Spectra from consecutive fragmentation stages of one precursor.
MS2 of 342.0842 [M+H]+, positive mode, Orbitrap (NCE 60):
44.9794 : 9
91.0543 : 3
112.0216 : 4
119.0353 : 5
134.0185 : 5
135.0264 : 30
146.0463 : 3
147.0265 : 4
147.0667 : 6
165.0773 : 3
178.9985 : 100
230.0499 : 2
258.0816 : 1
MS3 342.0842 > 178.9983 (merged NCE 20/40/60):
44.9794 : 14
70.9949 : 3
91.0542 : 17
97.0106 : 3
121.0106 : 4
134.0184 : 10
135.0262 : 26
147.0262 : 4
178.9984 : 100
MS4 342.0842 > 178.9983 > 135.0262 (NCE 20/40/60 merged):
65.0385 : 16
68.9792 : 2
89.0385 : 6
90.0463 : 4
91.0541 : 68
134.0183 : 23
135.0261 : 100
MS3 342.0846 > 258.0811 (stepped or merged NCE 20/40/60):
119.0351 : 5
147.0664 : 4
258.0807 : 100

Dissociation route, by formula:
C16H16N5S2+ -(C7H9N5)-> C9H7S2+ -(CS)-> C8H7S+
C16H16N5S2+ -(C4H4S)-> C12H12N5S+
Which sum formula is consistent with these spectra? C16H15N5S2. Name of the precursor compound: N-[bis(thiophen-2-yl)methyl]-9-ethyl-9H-purin-6-amine. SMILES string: CCn1cnc2c(NC(c3cccs3)c3cccs3)ncnc21.
